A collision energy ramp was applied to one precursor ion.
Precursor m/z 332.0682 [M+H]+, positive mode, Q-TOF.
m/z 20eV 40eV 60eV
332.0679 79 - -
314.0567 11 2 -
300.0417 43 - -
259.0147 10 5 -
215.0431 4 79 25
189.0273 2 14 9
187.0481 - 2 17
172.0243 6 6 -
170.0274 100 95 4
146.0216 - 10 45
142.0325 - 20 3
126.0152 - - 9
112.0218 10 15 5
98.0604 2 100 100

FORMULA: C13H12F3N3O2S
SMILES: c1(NC(=O)c2sc(COC)nc2C)cc(C(F)(F)F)ccn1
NAME: 2-(methoxymethyl)-4-methyl-N-[4-(trifluoromethyl)pyridin-2-yl]-1,3-thiazole-5-carboxamide
